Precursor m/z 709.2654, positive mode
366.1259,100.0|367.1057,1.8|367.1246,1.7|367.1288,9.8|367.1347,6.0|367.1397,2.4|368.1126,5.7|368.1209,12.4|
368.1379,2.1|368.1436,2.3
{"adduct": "[2M+Na]+", "formula": "C15H22FN3O3S", "instrument": "Bruker timsTOF Pro 2", "collision_energy": "20 eV", "ccs": "247.5"}
